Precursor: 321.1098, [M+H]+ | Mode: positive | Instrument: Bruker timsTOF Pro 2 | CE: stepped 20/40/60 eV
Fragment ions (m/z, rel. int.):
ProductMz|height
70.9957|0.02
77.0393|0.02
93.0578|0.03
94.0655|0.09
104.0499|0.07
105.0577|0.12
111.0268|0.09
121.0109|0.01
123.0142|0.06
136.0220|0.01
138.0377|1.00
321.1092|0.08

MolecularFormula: C16H20N2OS2. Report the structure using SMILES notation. OCC1CN(Cc2cnc(C3CC3)s2)CC1c1ccsc1.
